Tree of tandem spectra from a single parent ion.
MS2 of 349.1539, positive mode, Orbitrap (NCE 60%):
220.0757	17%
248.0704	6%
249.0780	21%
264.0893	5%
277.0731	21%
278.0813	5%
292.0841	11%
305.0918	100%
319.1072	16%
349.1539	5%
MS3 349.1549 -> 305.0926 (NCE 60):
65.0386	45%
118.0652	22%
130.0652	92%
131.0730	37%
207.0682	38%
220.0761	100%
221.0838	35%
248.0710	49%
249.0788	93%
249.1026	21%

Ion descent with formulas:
C21H21N2O3+ -(C3H8)-> C18H13N2O3+
ADDUCT: [M+H]+
FORMULA: C21H20N2O3
SMILES: CCN(CC)c1cc2oc(=O)c(-c3nc4ccccc4o3)cc2cc1C
NAME: EMI56
